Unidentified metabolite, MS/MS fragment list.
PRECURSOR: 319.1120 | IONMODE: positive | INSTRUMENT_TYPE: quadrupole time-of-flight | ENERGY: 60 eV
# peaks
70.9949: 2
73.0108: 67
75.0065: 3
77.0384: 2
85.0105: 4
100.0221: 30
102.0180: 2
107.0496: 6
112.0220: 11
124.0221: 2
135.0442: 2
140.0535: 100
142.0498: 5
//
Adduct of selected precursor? [M+H]+. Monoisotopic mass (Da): 318.1038. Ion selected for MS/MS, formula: C16H19N2O3S+. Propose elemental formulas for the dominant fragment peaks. 140.0535 C7H10NS+, 107.0496 C7H7O+, 100.0221 C4H6NS+. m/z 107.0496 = C7H7O+. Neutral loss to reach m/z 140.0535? C9H9NO3. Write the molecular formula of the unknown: C16H18N2O3S. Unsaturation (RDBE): 9. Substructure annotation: carboxylic acid; amide; benzene ring; thiazole. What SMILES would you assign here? Cc1cnc(C(C)(C)NC(=O)Cc2ccc(C(=O)O)cc2)s1. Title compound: 4-({[2-(5-methyl-1,3-thiazol-2-yl)propan-2-yl]carbamoyl}methyl)benzoic acid.
